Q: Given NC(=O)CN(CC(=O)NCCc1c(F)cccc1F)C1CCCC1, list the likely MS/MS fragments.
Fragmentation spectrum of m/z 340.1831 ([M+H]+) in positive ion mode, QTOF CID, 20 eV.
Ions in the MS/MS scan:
S (30-100%) at m/z 295.1619; 227.0995; 340.1829.
M (5-30%) at m/z 155.1184; 272.1207; 170.0780.
W (0-5%) at m/z 158.0781; 87.0553.
CCS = 178.6
